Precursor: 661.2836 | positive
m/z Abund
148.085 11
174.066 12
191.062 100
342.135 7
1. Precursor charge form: [2M+Na]+
2. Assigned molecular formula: C15H21N5OS
3. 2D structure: CC(C)n1ccc(NC(=O)Nc2nc3c(s2)CCC3(C)C)n1
4. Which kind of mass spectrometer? Bruker timsTOF Pro 2
5. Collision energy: 60 eV
6. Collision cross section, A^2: 266.6
